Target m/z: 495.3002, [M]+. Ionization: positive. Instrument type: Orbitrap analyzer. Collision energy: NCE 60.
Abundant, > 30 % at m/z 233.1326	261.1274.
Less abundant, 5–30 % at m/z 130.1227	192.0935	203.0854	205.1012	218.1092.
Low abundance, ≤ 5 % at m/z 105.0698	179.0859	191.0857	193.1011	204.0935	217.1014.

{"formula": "C33H39N2O2+", "class": "Benzenoids > Benzene and substituted derivatives > Anilides", "smiles": "Cc1ccc(-c2ccc3c(c2)C=C(C(=O)Nc2ccc(C[N+](C)(C)C4CCOCC4)cc2)CCC3)cc1"}
